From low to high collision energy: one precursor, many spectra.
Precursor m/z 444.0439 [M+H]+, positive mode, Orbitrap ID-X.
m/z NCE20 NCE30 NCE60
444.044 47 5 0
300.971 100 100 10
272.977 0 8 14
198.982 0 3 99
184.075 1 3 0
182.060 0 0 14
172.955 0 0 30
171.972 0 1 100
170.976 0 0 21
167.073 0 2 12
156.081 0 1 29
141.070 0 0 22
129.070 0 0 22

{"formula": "C20H15Cl2N5OS", "smiles": "Nn1c(SCC(=O)Nc2ccc3ccccc3c2)nnc1-c1ccc(Cl)c(Cl)c1"}
